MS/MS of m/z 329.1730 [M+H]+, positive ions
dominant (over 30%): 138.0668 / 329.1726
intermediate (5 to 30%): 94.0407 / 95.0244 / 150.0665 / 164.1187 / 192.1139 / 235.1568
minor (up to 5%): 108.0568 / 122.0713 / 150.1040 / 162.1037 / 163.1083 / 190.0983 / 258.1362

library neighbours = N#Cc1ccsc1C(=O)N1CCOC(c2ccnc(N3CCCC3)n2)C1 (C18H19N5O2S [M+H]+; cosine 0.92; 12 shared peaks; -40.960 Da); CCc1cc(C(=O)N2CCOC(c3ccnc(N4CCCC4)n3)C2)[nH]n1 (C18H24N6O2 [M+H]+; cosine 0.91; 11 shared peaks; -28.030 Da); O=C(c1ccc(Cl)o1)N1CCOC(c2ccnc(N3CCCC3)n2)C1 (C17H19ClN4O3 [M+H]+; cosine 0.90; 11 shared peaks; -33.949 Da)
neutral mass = 328.1648
formula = C16H20N6O2
fragments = 235.1568 C12H19N4O+; 192.1139 C10H14N3O+; 190.0983 C10H12N3O+; 164.1187 C9H14N3+; 150.0665 C7H8N3O+; 138.0668 C6H8N3O+; 95.0244 C4H3N2O+; 94.0407 C4H4N3+
smiles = O=C(c1cc[nH]n1)N1CCOC(c2ccnc(N3CCCC3)n2)C1
name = 4-(1H-pyrazole-3-carbonyl)-2-[2-(pyrrolidin-1-yl)pyrimidin-4-yl]morpholine
instrument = Bruker timsTOF Pro 2
collision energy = stepped 20/40/60 eV
ccs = 178.6
